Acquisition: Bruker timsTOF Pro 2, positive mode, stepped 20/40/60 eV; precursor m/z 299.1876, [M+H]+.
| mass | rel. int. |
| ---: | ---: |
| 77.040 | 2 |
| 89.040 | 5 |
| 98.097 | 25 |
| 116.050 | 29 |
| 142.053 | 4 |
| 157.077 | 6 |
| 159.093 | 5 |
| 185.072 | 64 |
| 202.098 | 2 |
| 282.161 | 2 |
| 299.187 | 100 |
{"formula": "C17H22N4O", "smiles": "Cn1nc(-c2ccccc2)cc1C(=O)NCC1CCNCC1", "name": "1-methyl-3-phenyl-N-[(piperidin-4-yl)methyl]-1H-pyrazole-5-carboxamide"}
